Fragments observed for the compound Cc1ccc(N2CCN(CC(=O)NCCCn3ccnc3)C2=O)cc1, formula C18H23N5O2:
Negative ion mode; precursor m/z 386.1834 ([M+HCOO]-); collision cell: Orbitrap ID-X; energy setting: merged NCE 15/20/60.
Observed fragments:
Small peaks (0-5%): 41.9980 82.0293 233.1046
Mid-size peaks (5-30%): 67.0295 206.0799 207.0877
Big peaks (30-100%): 44.9976 340.1780
